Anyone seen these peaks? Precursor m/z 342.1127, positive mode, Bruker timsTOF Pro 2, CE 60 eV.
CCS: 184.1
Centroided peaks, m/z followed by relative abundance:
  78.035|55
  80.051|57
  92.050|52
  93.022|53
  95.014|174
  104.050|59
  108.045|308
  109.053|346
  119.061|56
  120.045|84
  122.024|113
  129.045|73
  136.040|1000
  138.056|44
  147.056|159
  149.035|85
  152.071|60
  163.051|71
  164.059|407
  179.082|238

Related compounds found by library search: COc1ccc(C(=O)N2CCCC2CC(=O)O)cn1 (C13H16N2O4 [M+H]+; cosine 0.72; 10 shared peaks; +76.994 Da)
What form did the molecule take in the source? [M+H]+
Neutral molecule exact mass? 341.1045
Formulas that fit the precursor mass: C13H17FN5O3P (+0.3 ppm), C20H17F2NS (+1.3 ppm), C14H19N3O5S (+2.6 ppm), C17H16ClN5O (+3.2 ppm), C15H12FN7O2 (+5.2 ppm); 75 CHNOPSFCl formulas within 10 ppm
Proposed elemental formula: C14H19N3O5S
Main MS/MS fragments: 179.082 C9H11N2O2+; 164.059 C8H8N2O2+; 149.035 C7H5N2O2+; 147.056 C8H7N2O+; 136.040 C7H6NO2+; 122.024 C6H4NO2+; 109.053 C6H7NO+; 108.045 C6H6NO+
Identify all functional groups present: amide; sulfone; methoxy; pyridine
Assigned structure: COc1ccc(C(=O)NC(C)C(=O)N2CCS(=O)(=O)CC2)cn1
What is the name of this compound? N-[1-(1,1-dioxo-1lambda6-thiomorpholin-4-yl)-1-oxopropan-2-yl]-6-methoxypyridine-3-carboxamide
